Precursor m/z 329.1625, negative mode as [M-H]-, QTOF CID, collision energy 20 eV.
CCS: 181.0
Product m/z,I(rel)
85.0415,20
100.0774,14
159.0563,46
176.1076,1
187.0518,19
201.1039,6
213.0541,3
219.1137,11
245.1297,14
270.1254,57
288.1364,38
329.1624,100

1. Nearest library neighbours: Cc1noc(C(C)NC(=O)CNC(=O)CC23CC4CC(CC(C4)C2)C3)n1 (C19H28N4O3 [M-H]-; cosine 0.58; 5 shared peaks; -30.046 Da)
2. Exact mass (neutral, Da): 330.1692
3. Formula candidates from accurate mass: C17H22N4O3 (+1.8 ppm), C16H27ClN2O3 (-3.8 ppm), C14H26N4O3S (-8.4 ppm), C13H18N10O (+9.9 ppm); 40 CHNOPSFCl formulas within 10 ppm
4. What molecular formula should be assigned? C17H22N4O3
5. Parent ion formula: C17H21N4O3-
6. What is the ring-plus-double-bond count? 9
7. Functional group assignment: amide, benzene ring
8. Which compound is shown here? 2-(2,2-dimethylpropanamido)-N-[1-(3-methyl-1,2,4-oxadiazol-5-yl)ethyl]benzamide
9. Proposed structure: Cc1noc(C(C)NC(=O)c2ccccc2NC(=O)C(C)(C)C)n1
